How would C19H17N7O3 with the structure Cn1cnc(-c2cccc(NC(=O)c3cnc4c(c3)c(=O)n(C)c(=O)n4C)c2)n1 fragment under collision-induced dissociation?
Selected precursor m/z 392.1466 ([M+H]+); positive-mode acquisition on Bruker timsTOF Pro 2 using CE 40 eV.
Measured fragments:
strong (>30%): 218.057 [C10H8N3O3+]
medium (5-30%): 161.035 [C8H5N2O2+] 190.062 [C9H8N3O2+] 392.148 [C19H18N7O3+]
weak (<5%): 335.126 348.157 [C18H18N7O+] 374.138 [C19H16N7O2+]
